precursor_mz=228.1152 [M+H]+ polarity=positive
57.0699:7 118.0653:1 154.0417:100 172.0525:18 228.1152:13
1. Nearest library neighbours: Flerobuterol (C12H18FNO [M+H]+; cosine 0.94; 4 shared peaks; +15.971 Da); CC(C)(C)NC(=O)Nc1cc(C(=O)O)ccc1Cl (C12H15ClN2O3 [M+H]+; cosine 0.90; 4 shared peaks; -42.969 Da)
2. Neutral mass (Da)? 227.1077
3. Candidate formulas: C12H18ClNO (+1.0 ppm), C11H18NO2P (+1.8 ppm), C9H19ClFNO2 (-4.0 ppm); 6 CHNOPSFCl formulas within 5 ppm
4. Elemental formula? C12H18ClNO
5. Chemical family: Benzene and substituted derivatives / Halobenzenes
6. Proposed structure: CC(C)(C)NCC(O)c1ccccc1Cl
7. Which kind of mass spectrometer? Orbitrap ID-X
8. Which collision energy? NCE 20%
